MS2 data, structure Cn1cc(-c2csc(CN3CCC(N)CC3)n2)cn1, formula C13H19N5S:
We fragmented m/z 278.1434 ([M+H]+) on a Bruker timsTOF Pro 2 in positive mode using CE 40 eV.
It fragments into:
{70.066 0.51 | 82.066 0.02 | 96.998 0.02 | 113.108 0.20 | 123.004 0.05 | 138.025 1.00 | 139.034 0.02 | 150.025 0.02 | 166.037 0.02 | 166.043 0.02 | 178.044 0.43}
CCS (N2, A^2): 168.4
